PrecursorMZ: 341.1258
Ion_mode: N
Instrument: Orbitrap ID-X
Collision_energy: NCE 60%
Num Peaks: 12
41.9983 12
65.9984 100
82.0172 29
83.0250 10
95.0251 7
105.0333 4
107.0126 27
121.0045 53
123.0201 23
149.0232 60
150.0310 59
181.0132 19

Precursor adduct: [M-H]-. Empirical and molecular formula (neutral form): C17H18N4O4. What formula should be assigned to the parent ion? C17H17N4O4-. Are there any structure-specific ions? 41.9983 = cyanate. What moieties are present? amide, benzene ring, pyrimidine. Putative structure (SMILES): CCOc1ccc(CNC(=O)Cn2cnc3onc(C)c3c2=O)cc1. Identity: N-[(4-ETHOXYPHENYL)METHYL]-2-{3-METHYL-4-OXO-4H,5H-[1,2]OXAZOLO[5,4-D]PYRIMIDIN-5-YL}ACETAMIDE.
